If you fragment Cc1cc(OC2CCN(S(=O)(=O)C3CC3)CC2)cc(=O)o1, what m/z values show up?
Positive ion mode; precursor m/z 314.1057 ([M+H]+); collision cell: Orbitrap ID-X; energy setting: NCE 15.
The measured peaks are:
    79.0208(6) = C2H7OS+
    124.1116(3)
    127.0385(28) = C6H7O3+
    134.0266(29) = C4H8NO2S+
    188.0736(100) = C8H14NO2S+
    314.1061(13) = C14H20NO5S+
